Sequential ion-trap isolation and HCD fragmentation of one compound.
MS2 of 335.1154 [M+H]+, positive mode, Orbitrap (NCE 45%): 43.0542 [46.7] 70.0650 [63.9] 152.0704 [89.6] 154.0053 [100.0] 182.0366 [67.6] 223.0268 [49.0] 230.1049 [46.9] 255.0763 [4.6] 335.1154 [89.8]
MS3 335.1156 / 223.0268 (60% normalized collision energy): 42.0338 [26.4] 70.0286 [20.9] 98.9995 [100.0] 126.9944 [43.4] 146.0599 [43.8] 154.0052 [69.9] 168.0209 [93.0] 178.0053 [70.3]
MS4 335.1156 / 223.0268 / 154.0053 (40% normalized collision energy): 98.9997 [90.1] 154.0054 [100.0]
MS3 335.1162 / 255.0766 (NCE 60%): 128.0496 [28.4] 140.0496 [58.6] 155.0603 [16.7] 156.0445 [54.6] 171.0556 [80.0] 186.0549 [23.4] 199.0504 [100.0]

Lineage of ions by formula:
C17H20ClN2O3+, minus C7H12O gives C10H8ClN2O2+, minus C3H3NO gives C7H5ClNO+
C17H20ClN2O3+, minus C3H9Cl gives C14H11N2O3+
formula: C17H19ClN2O3
smiles: Cc1nc(C(C)C)oc1C(=O)N1CC(C)Oc2c(Cl)cccc21
name: 8-chloro-2-methyl-4-[4-methyl-2-(propan-2-yl)-1,3-oxazole-5-carbonyl]-3,4-dihydro-2H-1,4-benzoxazine
